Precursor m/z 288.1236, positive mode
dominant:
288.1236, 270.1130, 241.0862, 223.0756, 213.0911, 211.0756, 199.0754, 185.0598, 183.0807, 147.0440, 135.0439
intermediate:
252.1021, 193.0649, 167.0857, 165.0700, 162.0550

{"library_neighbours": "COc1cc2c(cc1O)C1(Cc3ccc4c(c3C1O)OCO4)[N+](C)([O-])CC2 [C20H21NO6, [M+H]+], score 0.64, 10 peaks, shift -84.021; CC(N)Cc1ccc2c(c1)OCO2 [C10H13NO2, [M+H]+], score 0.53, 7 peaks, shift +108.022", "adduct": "[M+H]+", "formula": "C16H17NO4", "fragments": "270.1130 C16H16NO3+; 223.0756 C15H11O2+; 185.0598 C12H9O2+", "smiles": "OC1C=C2C3CN(Cc4cc5c(cc43)OCO5)C2CC1O", "name": "Hippagine", "reported_from": "Pancratium maritimum, Pancratium canariense, Pancratium sickenbergeri and 1 more", "instrument": "Orbitrap ID-X", "collision_energy": "NCE 45"}
